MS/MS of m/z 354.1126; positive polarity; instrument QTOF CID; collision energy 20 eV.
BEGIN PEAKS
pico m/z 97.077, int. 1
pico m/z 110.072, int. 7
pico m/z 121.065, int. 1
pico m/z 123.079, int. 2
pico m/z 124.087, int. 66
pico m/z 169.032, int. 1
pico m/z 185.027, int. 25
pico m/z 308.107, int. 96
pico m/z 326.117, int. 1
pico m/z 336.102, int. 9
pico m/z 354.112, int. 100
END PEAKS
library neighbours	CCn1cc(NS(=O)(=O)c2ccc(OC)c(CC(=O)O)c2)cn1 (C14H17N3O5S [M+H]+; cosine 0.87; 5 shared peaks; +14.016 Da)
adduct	[M+H]+
formula	C15H19N3O5S
fragments	336.102 C15H18N3O4S+; 308.107 C14H18N3O3S+; 185.027 C8H9O3S+; 124.087 C6H10N3+; 110.072 C5H8N3+
neutral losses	H2O (water) to 336.102, CH2O2 (formic acid (or H2O + CO)) to 308.107
groups	carboxylic acid; methoxy; sulfonamide; benzene ring; pyrazole
smiles	CCN(c1cnn(C)c1)S(=O)(=O)c1ccc(OC)c(CC(=O)O)c1
name	2-{5-[ethyl(1-methyl-1H-pyrazol-4-yl)sulfamoyl]-2-methoxyphenyl}acetic acid
